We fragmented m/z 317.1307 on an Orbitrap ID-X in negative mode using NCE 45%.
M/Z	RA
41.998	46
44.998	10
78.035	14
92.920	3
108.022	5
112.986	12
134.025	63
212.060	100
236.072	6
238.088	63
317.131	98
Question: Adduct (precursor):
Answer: [M-H]-
Question: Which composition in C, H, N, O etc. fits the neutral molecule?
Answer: C20H18N2O2
Question: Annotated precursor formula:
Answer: C20H17N2O2-
Question: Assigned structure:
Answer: Cc1ccc(Oc2ccc(NC(=O)c3ccncc3)cc2)cc1C
